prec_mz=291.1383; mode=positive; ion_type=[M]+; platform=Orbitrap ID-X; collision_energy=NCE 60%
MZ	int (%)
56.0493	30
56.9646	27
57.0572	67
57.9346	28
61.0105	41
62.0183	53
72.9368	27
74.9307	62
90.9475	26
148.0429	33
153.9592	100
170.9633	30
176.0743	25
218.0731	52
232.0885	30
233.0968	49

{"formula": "C15H18FN3O2", "smiles": "CC1CC(=O)NN=C1c1ccc(N2CCOCC2)c(F)c1"}
